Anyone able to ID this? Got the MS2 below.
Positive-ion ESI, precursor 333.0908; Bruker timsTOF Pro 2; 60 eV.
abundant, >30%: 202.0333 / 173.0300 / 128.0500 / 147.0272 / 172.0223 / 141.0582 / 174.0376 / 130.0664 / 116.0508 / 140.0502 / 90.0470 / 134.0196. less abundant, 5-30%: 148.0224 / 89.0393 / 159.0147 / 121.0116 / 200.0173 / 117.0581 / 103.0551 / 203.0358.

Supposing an [M+H]+ ion, M works out to 333.0908 - 1.0073 = 332.0835 Da.
86 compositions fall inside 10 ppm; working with C16H16N2O4S (+1.3 ppm; RDBE 10).
My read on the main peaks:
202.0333 C11H8NOS+, loss of C5H9NO3
174.0376 C10H8NS+, loss of C6H9NO4
173.0300 C10H7NS+, loss of C6H10NO4
172.0223 C10H6NS+, loss of C6H11NO4
140.0502 C10H6N+, loss of C6H11NO4S
130.0664 C9H8N+, loss of C7H9NO4S
128.0500 C9H6N+, loss of C7H11NO4S
116.0508 C8H6N+, loss of C8H11NO4S
90.0470 C7H6+, loss of C9H11N2O4S
Conclusion: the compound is O=C(O)c1csc(-c2cccc(CNC(=O)C3CCCO3)c2)n1, formula C16H16N2O4S.
The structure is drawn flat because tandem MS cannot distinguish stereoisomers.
